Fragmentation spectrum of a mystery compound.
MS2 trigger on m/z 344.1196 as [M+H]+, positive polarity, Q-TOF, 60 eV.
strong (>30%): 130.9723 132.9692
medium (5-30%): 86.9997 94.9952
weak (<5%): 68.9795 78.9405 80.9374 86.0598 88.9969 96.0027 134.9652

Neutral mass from [M+H]+: 344.1196 - 1.0073 = 343.1123 Da.
Mass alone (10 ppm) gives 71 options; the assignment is C15H22ClN3O2S, error +0.6 ppm, RDBE 6.
Assign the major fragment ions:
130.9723 C5H4ClS+, loss of C10H19N3O2
96.0027 C5H4S+, loss of C10H19ClN3O2
94.9952 C5H3S+, loss of C10H20ClN3O2
Substructure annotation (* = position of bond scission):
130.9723 *Cc1ccc(Cl)s1
96.0027 *Cc1ccc(*)s1
94.9952 *Cc1ccc(*)s1
Correct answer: CC(=O)NCCNC(=O)C1CCN(Cc2ccc(Cl)s2)CC1 with formula C15H22ClN3O2S
